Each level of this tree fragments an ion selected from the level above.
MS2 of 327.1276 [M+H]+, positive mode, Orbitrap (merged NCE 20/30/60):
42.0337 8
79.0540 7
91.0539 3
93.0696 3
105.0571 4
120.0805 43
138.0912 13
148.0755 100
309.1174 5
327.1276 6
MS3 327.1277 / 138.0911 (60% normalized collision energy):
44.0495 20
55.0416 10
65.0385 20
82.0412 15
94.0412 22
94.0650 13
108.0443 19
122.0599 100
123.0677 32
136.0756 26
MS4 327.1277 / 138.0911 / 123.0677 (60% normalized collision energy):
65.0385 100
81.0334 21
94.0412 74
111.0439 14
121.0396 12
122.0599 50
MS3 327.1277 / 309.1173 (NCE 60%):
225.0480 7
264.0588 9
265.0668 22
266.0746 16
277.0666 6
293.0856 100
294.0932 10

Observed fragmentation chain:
C17H19N4OS+, minus H2O gives C17H17N4S+
1. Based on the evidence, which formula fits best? C17H18N4OS
2. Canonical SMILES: c1(C)sc(-c2ccn[nH]2)cc1NC(=O)c1cccc(N(C)C)c1
3. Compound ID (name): 3-(DIMETHYLAMINO)-N-[2-METHYL-5-(1H-PYRAZOL-5-YL)THIOPHEN-3-YL]BENZAMIDE
